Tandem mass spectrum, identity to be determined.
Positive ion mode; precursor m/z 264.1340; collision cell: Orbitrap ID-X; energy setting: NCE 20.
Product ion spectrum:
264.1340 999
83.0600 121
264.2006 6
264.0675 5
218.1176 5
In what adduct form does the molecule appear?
[M+H]+
Which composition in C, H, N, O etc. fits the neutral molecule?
C13H17N3O3
Please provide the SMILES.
Cn1cncc1C1C(C(=O)O)CCC(=O)N1C1CC1
